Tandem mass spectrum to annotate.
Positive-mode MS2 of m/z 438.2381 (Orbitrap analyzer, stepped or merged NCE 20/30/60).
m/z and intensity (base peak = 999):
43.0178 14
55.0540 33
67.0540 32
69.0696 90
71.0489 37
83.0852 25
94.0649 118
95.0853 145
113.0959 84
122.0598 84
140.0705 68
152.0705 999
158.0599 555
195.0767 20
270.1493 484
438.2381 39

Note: [M+H]+ assumed; M = 438.2381 - 1.0073 = 437.2308 Da.
45 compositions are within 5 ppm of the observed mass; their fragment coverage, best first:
C20H32ClN7O2 +0.5 ppm, 100%
C19H32N7O3P +0.9 ppm, 100%
C25H31N3O4 -1.4 ppm, 100%
Coverage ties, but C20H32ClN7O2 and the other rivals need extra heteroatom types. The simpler C25H31N3O4 is right (-1.4 ppm; RDBE 12).
Can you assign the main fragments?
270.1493 C17H20NO2+, loss of C8H12N2O2
158.0599 C10H8NO+, loss of C15H24N2O3
152.0705 C8H10NO2+, loss of C17H22N2O2
113.0959 C7H13O+, loss of C18H19N3O3
95.0853 C7H11+, loss of C18H21N3O4
94.0649 C6H8N+, loss of C19H24N2O4
69.0696 C5H9+, loss of C20H23N3O4
Substructures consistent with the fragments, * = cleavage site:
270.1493 *C(=O)c1c(C)n(C(C)C2CCOCC2)c2ccccc12
158.0599 *C(=O)c1c(C)n(*)c2ccccc12
152.0705 *Cc1c(OC)cc(C)[nH]c1=O
113.0959 *C(C)C1CCOCC1
Answer: C25H31N3O4, COc1cc(C)[nH]c(=O)c1CNC(=O)c1c(C)n(C(C)C2CCOCC2)c2ccccc12
